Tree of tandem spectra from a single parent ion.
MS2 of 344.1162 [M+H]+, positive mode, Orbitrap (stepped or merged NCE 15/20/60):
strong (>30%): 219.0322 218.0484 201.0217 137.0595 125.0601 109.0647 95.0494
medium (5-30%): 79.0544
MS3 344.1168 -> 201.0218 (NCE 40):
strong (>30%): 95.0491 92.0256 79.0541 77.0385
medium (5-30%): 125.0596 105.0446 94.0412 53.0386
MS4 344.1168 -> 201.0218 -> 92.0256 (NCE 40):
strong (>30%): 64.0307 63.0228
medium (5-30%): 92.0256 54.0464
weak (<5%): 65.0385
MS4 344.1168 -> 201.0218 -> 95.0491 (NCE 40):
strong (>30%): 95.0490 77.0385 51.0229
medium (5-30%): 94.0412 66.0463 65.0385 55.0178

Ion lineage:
C15H22NO6S+ -(C7H13NO2)-> C8H9O4S+ -(C2H5O3S)-> C6H4O+
C15H22NO6S+ -(C7H13NO2)-> C8H9O4S+ -(C2H2O3S)-> C6H7O+
Neutral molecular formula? C15H21NO6S
Can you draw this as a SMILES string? COc1ccc(OC)c(S(=O)(=O)NC2(CC(=O)O)CCCC2)c1
